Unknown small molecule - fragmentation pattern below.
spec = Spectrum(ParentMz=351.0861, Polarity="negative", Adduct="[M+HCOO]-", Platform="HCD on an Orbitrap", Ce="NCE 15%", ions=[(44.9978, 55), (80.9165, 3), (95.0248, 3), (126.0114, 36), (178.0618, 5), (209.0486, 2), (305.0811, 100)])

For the [M+HCOO]- case the neutral comes to 351.0861 - 44.9982 = 306.0879 Da.
Formula: C14H15ClN4O2, -1.5 ppm, RDBE 9 (one of 33 candidates at 5 ppm).
Fragments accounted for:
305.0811 C14H14ClN4O2-, loss of formic acid from the adduct (CH2O2)
178.0618 C8H8N3O2-, loss of C7H8ClNO2
126.0114 C6H5ClN-, loss of C9H11N3O4
Portions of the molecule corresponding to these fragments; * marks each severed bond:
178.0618 *C(=O)NCCCn1ncccc1=O
126.0114 *Nc1ccc(Cl)cc1
Spectrum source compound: O=C(NCCCn1ncccc1=O)Nc1ccc(Cl)cc1, C14H15ClN4O2.
